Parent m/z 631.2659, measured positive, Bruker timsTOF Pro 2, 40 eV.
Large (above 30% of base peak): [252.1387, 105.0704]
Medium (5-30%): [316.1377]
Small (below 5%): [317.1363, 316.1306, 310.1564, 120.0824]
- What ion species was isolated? [2M+H]+
- Exact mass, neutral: 315.1293
- Identify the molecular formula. C18H21NO2S
- Main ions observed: 316.1377 C18H22NO2S+; 252.1387 C17H18NO+; 120.0824 C8H10N+; 105.0704 C8H9+
- Groups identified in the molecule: amide; benzene ring
- Predicted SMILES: Cc1ccc(CC(=O)Nc2cccc(CS(C)=O)c2C)cc1
